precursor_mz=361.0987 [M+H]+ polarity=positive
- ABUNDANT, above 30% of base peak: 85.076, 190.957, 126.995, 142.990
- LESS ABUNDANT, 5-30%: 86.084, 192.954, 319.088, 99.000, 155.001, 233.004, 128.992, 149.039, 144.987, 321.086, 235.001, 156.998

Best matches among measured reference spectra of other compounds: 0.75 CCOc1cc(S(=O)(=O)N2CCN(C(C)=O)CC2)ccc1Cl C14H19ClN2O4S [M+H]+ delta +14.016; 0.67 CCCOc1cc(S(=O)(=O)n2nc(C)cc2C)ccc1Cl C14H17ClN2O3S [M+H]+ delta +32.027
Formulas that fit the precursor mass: C15H21ClN2O4S (+1.0 ppm), C12H22ClFN2O5S (-2.2 ppm), C12H16F4N2O6 (-8.4 ppm), C12H17ClN6O5 (-9.6 ppm), C15H20O8S (+9.8 ppm); 125 CHNOPSFCl formulas within 10 ppm
Predicted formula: C15H21ClN2O4S
Interpreted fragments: 319.088 C13H20ClN2O3S+; 190.957 C6H4ClO3S+; 126.995 C6H4ClO+; 99.000 C5H4Cl+; 86.084 C4H10N2+; 85.076 C4H9N2+
Name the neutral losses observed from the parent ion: C2H2O (ketene) to 319.088
Functional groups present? amide, sulfonamide, benzene ring, piperazine, aryl chloride
SMILES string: CCCOc1cc(S(=O)(=O)N2CCN(C(C)=O)CC2)ccc1Cl
Instrument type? Bruker timsTOF Pro 2
CE: 40 eV
Collision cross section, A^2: 188.1
